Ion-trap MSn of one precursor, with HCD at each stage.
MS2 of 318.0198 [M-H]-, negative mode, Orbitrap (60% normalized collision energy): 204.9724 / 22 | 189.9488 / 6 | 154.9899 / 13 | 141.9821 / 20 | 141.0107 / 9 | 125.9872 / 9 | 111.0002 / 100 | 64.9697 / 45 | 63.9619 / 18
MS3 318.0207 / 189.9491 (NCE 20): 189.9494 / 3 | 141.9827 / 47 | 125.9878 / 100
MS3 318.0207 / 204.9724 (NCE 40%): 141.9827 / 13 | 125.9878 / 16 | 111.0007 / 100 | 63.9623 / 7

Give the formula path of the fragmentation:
C12H13ClNO5S-, minus C6H10NO2 gives C6H3ClO3S-
C12H13ClNO5S-, minus C5H7NO2 gives C7H6ClO3S-
1. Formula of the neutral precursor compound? C12H14ClNO5S
2. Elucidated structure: C=CCN(CC(=O)O)S(=O)(=O)c1ccc(OC)c(Cl)c1
